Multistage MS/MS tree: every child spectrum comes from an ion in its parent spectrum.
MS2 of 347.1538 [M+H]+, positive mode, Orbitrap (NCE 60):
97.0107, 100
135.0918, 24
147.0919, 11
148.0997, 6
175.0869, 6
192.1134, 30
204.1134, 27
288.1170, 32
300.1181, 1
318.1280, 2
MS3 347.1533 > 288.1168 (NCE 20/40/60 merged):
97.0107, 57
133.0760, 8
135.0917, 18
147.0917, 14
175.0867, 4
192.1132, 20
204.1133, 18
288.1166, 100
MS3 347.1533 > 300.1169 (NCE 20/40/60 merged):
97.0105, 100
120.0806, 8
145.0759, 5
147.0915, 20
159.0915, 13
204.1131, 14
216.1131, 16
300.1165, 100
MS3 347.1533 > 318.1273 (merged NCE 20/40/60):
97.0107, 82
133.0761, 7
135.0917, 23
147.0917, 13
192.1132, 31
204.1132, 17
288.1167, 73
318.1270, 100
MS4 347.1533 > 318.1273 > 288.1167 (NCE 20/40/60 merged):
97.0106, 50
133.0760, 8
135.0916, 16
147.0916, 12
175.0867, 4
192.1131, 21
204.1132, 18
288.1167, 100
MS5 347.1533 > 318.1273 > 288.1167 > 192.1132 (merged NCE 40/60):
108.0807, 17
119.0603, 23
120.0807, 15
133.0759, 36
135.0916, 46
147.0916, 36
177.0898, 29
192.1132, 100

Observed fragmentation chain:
C17H23N4O2S+ -(C2H5NO)-> C15H18N3OS+
C17H23N4O2S+ -(CH5NO)-> C16H18N3OS+
C17H23N4O2S+ -(CH3N)-> C16H20N3O2S+ -(CH2O)-> C15H18N3OS+ -(C5H4S)-> C10H14N3O+
1. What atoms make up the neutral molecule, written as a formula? C17H22N4O2S
2. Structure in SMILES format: O=C(CN1CCc2[nH]cnc2C12CCOCC2)NCc1cccs1
